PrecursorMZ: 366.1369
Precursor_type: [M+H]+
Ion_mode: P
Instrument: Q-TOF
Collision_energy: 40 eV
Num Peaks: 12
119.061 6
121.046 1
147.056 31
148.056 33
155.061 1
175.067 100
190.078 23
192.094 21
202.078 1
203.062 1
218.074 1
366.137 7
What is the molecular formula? C19H16FN5O2
Resolved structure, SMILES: O=C(Cn1c(=O)[nH]c2ccccc21)NCc1ccc(-n2ccnc2)c(F)c1
